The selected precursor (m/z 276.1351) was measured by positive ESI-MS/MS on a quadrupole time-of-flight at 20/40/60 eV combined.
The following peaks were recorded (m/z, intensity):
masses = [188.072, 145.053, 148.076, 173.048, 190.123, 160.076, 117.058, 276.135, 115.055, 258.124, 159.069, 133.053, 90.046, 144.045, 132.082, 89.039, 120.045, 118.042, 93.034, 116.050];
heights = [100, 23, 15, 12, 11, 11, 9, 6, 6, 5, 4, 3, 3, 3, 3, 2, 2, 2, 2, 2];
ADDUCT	[M+H]+
FORMULA	C14H17N3O3
FRAGMENTS	258.124 C14H16N3O2+; 115.055 C9H7+; 90.046 C7H6+
SMILES	n1nn(-c2ccc(OC(C)C)cc2)c(CC)c1C(=O)O
NAME	5-ethyl-1-[4-(propan-2-yloxy)phenyl]-1H-1,2,3-triazole-4-carboxylic acid
